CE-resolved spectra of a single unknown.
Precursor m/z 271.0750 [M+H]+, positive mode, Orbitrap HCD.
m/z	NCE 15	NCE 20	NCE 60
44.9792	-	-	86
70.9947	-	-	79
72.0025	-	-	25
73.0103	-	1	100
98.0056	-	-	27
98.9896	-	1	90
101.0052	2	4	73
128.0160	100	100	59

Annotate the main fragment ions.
128.0160 C5H6NOS+; 98.9896 C4H3OS+; 98.0056 C4H4NS+
Predicted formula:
C11H14N2O4S
Proposed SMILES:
COc1nscc1CN(C)C(=O)C1(C(=O)O)CC1
